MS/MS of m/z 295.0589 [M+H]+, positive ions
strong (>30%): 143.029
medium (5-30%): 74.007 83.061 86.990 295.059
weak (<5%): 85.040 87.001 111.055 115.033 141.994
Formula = C8H9F3N6OS
Groups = thioether; trifluoromethyl
Smiles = Cc1noc(C(C)Sc2nnnn2CC(F)(F)F)n1
Instrument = Bruker timsTOF Pro 2
Collision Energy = 20 eV
Ccs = 154.5
